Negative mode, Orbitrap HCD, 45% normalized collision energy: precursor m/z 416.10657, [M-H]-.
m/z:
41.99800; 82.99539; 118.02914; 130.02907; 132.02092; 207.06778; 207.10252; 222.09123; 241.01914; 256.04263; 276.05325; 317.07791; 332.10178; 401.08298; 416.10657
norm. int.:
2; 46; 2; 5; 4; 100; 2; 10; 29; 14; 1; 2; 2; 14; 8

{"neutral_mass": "417.1147", "formula": "C23H19N3O3S", "fragments": "401.08298 C22H15N3O3S-", "neutral_losses": "CH3 (a methyl radical) to 401.08298", "smiles": "COc1ccc(-c2c(NC(=O)c3cccs3)n(-c3ccccc3)nc(C)c2=O)cc1"}
